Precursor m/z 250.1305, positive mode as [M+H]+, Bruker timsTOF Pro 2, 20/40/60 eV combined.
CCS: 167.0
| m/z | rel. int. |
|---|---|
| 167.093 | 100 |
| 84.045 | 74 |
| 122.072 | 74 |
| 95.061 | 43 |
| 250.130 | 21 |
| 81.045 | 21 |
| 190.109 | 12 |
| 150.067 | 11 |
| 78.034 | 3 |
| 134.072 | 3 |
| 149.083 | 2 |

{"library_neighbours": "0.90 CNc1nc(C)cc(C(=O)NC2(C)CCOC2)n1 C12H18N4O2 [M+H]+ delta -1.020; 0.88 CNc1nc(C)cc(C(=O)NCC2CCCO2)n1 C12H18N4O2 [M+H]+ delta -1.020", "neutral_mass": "249.1226", "formula": "C11H15N5O2", "fragments": "167.093 C7H11N4O+, 122.072 C6H8N3+, 84.045 C4H6NO+", "smiles": "CNc1nc(C)cc(C(=O)NC2CNC(=O)C2)n1", "name": "6-methyl-2-(methylamino)-N-(5-oxopyrrolidin-3-yl)pyrimidine-4-carboxamide"}
